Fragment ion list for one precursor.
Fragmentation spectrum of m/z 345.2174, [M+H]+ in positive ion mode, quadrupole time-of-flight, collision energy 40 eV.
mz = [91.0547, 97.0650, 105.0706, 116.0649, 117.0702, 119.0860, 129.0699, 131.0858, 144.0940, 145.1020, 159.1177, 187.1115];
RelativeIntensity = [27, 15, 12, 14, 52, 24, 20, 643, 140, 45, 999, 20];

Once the [M+H]+ adduct is accounted for, M = 345.2174 - 1.0073 = 344.2101 Da.
Mass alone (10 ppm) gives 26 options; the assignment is C20H28N2O3, error +0.4 ppm, RDBE 8.
What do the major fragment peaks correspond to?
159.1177 C12H15+, loss of C8H14N2O3
145.1020 C11H13+, loss of C9H16N2O3
144.0940 C11H12+, loss of C9H17N2O3
131.0858 C10H11+, loss of C10H18N2O3
117.0702 C9H9+, loss of C11H20N2O3
Best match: 4-({[1-(3,5-dimethylphenyl)cyclobutyl]formamido}methyl)oxane-4-carboxamide (C20H28N2O3), SMILES Cc1cc(C)cc(C2(C(=O)NCC3(C(N)=O)CCOCC3)CCC2)c1
